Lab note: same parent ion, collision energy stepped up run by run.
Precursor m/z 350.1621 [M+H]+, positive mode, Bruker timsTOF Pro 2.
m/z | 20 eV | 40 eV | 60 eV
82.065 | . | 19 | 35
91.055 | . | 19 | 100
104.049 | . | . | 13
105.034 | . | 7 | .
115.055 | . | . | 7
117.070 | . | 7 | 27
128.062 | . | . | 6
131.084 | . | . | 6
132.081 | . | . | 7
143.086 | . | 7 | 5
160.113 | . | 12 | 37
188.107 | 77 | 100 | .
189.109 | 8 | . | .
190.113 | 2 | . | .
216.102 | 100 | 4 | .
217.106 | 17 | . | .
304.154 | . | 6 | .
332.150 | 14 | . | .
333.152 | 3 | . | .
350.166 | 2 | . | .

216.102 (C13H14NO2+) is most intense at low collision energy but is overtaken by 91.055 (C7H7+) at high collision energy.
Q: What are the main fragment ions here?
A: 332.150 C19H18N5O+; 216.102 C13H14NO2+; 188.107 C12H14NO+; 160.113 C11H14N+; 117.070 C9H9+; 104.049 C7H6N+; 91.055 C7H7+; 82.065 C5H8N+
Q: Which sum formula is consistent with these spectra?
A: C19H19N5O2
Q: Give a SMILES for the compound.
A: O=C1CCCCN1C(C(=O)Nc1ccnc2ccnn12)c1ccccc1
